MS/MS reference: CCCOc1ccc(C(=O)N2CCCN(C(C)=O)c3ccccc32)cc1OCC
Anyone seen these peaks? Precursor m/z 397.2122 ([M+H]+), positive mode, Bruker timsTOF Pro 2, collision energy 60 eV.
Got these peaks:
81.0343 10 C5H5O+
107.0137 2
109.0290 34
137.0240 100
165.0551 25 C9H9O3+
CCS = 199.1
